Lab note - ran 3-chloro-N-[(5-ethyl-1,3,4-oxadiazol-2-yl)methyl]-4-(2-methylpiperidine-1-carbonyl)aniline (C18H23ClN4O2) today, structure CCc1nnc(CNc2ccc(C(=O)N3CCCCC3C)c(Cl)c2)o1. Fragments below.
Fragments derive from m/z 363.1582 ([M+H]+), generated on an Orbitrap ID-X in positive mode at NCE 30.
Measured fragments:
#m/z (Th) | RelativeIntensity | Ion
99.0551 | 22 | C4H7N2O+
126.0912 | 8 | C7H12NO+
166.0056 | 9 | C8H5ClNO+
264.0534 | 25 | C12H11ClN3O2+
265.1103 | 100 | C14H18ClN2O+
363.1577 | 17 | C18H24ClN4O2+
